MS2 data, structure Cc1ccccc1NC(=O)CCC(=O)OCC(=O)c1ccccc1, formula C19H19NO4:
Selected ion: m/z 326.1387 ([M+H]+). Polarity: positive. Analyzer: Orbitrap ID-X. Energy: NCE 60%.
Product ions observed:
strong (>30%): 91.054 [C7H7+] 134.060 [C8H8NO+] 162.091 [C10H12NO+] 55.018 [C3H3O+] 190.086 [C11H12NO2+]
medium (5-30%): 108.080 [C7H10N+] 106.065 [C7H8N+] 130.065 [C9H8N+]
